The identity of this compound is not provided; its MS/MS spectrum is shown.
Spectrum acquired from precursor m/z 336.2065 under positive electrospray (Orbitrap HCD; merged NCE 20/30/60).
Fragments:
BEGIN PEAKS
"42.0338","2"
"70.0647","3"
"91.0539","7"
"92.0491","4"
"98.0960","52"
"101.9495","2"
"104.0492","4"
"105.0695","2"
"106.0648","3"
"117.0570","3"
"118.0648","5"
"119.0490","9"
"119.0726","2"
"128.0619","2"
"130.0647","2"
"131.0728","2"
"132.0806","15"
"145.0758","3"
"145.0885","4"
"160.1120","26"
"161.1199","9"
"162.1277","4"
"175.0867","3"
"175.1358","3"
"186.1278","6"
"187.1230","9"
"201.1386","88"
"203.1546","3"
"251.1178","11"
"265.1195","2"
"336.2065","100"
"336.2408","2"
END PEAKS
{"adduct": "[M+H]+", "precursor_ion": "C21H26N3O+", "fragments": "251.1178 C16H15N2O+; 201.1386 C13H17N2+; 187.1230 C12H15N2+; 161.1199 C11H15N+; 160.1120 C11H14N+; 132.0806 C9H10N+; 119.0490 C8H7O+; 91.0539 C7H7+", "neutral_losses": "C5H11N (piperidine) to 251.1178", "formula": "C21H25N3O", "rdbe": "11", "smiles": "CC(=NNC(=O)c1ccccc1C)c1ccc(N2CCCCC2)cc1"}
